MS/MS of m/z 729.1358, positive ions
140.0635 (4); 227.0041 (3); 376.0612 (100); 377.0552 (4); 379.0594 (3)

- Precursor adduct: [2M+Na]+
- Write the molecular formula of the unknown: C19H15NO4S
- Which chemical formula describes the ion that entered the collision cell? C38H30N2NaO8S2+
- Interpreted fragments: 376.0612 C19H15NNaO4S+
- Candidate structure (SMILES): COC(=O)c1cccc(CN2c3cccc4cccc(c34)S2(=O)=O)c1
- Which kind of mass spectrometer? Bruker timsTOF Pro 2
- Collision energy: 60 eV
- CCS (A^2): 245.0
